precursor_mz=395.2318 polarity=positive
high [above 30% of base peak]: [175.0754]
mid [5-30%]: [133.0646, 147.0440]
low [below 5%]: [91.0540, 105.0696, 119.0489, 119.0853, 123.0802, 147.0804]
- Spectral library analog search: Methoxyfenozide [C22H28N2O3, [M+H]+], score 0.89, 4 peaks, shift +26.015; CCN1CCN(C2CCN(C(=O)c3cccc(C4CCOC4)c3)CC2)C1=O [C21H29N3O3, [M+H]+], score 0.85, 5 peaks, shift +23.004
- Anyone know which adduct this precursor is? [M+H]+
- Predicted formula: C24H30N2O3
- Likely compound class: Benzopyrans / 1-benzopyrans
- Which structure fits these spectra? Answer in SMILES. Cc1cc(C)cc(C(=O)N(NC(=O)c2ccc3c(c2C)CCCO3)C(C)(C)C)c1
- Compound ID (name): chromafenozide
- Instrument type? Orbitrap ID-X
- Collision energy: 60% (normalized)
